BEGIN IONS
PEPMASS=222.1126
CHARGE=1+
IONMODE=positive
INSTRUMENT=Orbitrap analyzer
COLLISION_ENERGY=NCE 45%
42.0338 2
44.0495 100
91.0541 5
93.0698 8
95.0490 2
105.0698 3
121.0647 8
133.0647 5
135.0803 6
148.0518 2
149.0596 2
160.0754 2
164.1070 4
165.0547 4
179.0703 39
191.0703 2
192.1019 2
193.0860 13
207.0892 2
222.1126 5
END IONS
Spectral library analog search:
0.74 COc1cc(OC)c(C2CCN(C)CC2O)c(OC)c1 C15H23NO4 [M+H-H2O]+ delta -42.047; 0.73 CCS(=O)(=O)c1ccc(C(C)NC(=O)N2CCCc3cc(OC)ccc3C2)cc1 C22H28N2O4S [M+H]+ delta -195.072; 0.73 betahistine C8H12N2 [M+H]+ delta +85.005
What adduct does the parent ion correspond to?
[M+H]+
Possible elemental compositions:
C12H15NO3 (+0.6 ppm), C7H16ClN5O (+4.5 ppm), C9H16FNO4 (-4.6 ppm); 4 CHNOPSFCl formulas within 5 ppm
Molecular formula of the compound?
C12H15NO3
What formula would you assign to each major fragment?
193.0860 C11H13O3+, 179.0703 C10H11O3+, 135.0803 C9H11O+, 133.0647 C9H9O+, 121.0647 C8H9O+, 93.0698 C7H9+, 91.0541 C7H7+, 44.0495 C2H6N+
NP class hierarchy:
Alkaloids; Tyrosine alkaloids; Amarylidaceae alkaloids
Give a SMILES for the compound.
COc1c2c(cc3c1OCO3)CCN(C)C2
Name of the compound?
Hydrocotarnine
Natural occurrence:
Corydalis ophiocarpa, Corydalis ochotensis, Corydalis heterocarpa
